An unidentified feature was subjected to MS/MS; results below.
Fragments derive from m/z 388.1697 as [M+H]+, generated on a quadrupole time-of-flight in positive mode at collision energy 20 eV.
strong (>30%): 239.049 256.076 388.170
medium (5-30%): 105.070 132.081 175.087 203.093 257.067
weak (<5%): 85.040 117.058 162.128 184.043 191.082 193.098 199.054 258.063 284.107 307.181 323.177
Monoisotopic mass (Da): 387.1617. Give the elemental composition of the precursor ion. C20H26N3O3S+. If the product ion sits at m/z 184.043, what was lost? C12H16N2O. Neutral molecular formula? C20H25N3O3S. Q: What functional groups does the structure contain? sulfonamide; urea; benzene ring. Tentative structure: Cc1cc(S(N)(=O)=O)ccc1CNC(=O)N1CC(C)(C)C1c1ccccc1.
